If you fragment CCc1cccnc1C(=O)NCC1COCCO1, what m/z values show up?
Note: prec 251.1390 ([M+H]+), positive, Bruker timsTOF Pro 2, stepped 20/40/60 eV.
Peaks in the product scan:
mz = [251.1396,233.1298,163.0879,134.0614,106.0662,101.0605,78.0353,77.0398]
i = [65.2,19.0,10.3,21.2,100.0,6.9,18.0,10.8]
ion = ["C13H19N2O3+","C13H17N2O2+","C9H11N2O+","C8H8NO+","C7H8N+","C5H9O2+","C5H4N+","C6H5+"]
CCS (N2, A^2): 156.6
